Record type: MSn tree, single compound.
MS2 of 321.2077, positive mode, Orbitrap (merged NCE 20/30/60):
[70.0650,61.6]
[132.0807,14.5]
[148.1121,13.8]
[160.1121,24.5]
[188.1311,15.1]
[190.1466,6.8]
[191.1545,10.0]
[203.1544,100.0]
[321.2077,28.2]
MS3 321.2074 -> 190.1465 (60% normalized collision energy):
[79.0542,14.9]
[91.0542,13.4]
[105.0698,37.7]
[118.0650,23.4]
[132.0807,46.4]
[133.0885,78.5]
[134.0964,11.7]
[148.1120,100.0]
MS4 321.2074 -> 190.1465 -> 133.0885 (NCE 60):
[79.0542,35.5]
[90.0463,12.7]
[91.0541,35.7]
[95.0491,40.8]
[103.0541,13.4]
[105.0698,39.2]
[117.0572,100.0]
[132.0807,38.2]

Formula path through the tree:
C20H25N4+ -(C8H7N2)-> C12H18N2+ -(C3H7N)-> C9H11N+
What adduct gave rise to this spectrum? [M+H]+
Proposed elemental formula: C20H24N4
Propose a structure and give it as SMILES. Cc1ccc(N2CCN(Cc3nc4ccccc4[nH]3)CC2)cc1C
